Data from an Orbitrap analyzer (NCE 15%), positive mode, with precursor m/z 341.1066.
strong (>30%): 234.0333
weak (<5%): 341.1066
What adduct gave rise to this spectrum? [M+H]+. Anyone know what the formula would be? C17H16N4O2S. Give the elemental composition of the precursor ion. C17H17N4O2S+. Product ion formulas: 234.0333 C10H8N3O2S+. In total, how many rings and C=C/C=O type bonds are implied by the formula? 12. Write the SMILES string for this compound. Cc1cccn2c(=O)nc(SCC(=O)N(C)c3ccccc3)nc12.
